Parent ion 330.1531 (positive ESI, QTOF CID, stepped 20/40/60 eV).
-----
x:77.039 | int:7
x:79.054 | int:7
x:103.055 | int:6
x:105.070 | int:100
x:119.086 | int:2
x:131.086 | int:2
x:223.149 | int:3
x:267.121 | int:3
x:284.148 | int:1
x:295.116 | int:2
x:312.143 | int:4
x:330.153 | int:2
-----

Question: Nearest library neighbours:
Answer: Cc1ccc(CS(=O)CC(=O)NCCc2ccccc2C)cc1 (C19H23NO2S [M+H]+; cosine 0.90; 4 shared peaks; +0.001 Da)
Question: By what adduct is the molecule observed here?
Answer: [M+H]+
Question: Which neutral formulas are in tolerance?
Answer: C17H17F2N5 (+1.9 ppm), C19H23NO2S (+2.7 ppm), C16H22ClF2N3 (-3.7 ppm), C13H25F2NO4S (-4.3 ppm), C12H24FNO8 (-8.4 ppm); 44 CHNOPSFCl formulas within 10 ppm
Question: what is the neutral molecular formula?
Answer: C19H23NO2S
Question: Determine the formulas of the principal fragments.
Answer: 312.143 C19H22NOS+, 105.070 C8H9+, 103.055 C8H7+, 79.054 C6H7+, 77.039 C6H5+
Question: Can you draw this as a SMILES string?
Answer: Cc1cccc(CS(=O)CC(=O)NCCc2ccccc2C)c1
Question: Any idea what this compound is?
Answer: N-[2-(2-methylphenyl)ethyl]-2-[(3-methylphenyl)methanesulfinyl]acetamide
